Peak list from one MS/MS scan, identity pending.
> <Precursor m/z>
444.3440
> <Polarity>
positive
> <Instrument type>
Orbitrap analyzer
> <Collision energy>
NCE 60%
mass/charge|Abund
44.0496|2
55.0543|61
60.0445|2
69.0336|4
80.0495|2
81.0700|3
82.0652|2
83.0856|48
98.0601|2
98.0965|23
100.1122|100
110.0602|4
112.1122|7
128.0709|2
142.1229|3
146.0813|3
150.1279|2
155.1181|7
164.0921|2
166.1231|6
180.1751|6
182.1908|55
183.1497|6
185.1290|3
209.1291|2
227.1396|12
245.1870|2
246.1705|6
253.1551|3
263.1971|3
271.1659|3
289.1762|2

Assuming [M+H]+, what neutral mass results? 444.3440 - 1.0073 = 443.3367 Da.
Against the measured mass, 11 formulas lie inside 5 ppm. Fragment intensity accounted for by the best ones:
C24H41N7O -1.2 ppm, 89%
C23H45N3O5 +1.8 ppm, 99%
C21H42FN7O2 -3.8 ppm, 91%
C24H46FN3OS +4.9 ppm, 89%
C22H46N5O2P -4.9 ppm, 91%
The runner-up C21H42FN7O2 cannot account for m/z 146.0813, which C23H45N3O5 explains as C6H12NO3+.
We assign C23H45N3O5, which fits the MS/MS peaks best (+1.8 ppm; RDBE = 3).
MS2 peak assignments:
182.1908 C12H24N+, loss of C11H22N2O5
155.1181 C8H15N2O+, loss of C15H31NO4
112.1122 C7H14N+, loss of C16H32N2O5
100.1122 C6H14N+, loss of C17H32N2O5
98.0965 C6H12N+, loss of C17H34N2O5
83.0856 C6H11+, loss of C17H35N3O5
55.0543 C4H7+, loss of C19H39N3O5
Pieces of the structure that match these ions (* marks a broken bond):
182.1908 *CCCCCCN(*)C1CCCCC1
112.1122 *CN(*)C1CCCCC1
100.1122 *N(*)C1CCCCC1
98.0965 *N(*)C1CCCCC1
In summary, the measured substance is CC(C)(C)NC(=O)N(CCCCCCN1CC(O)C(O)C(O)C1CO)C1CCCCC1, of composition C23H45N3O5.
